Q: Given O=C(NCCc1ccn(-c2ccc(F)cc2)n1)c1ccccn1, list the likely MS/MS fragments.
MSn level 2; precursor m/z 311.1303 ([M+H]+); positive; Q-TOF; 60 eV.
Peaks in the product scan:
>30%: 78.035; 95.030; 109.046. 5-30%: 115.055; 122.041; 137.052; 146.045; 148.056; 161.063; 162.072; 189.083.
